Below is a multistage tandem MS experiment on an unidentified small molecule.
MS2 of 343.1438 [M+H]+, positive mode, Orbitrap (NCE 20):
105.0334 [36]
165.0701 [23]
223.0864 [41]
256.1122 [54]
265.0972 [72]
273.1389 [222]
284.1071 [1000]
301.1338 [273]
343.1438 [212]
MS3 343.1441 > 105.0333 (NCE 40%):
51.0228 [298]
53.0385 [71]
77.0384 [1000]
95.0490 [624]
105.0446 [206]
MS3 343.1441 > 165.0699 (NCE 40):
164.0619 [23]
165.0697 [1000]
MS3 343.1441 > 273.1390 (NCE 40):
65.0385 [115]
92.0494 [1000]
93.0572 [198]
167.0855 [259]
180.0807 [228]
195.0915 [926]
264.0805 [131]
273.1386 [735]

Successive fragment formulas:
C22H19N2O2+ -(C15H14N2O)-> C7H5O+
C22H19N2O2+ -(C9H10N2O2)-> C13H9+
C22H19N2O2+ -(C3H2O2)-> C19H17N2+
formula: C22H18N2O2
smiles: CC1=NN(c2ccccc2)C(=O)C(c2ccccc2)(c2ccccc2)O1
